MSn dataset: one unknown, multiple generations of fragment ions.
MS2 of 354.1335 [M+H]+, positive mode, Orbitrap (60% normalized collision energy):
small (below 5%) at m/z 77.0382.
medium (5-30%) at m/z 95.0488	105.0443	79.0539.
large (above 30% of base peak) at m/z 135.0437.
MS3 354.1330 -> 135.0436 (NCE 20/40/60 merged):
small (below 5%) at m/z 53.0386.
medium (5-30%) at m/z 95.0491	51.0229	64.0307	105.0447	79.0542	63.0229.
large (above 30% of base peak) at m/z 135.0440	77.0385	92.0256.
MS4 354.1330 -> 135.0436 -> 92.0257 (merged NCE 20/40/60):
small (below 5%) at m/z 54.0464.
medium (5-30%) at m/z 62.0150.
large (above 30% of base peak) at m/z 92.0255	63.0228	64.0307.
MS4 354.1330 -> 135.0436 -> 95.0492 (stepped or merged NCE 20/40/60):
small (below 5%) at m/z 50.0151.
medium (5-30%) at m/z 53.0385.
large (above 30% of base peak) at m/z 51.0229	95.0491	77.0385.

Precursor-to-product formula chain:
C20H20NO5+ -(C12H13NO3)-> C8H7O2+ -(C2H3O)-> C6H4O+
C20H20NO5+ -(C12H13NO3)-> C8H7O2+ -(C2O)-> C6H7O+
{"formula": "C20H19NO5", "class": "Organoheterocyclic compounds / Benzofurans", "smiles": "CCOC(=O)c1oc2cc(NC(=O)c3ccccc3OC)ccc2c1C"}
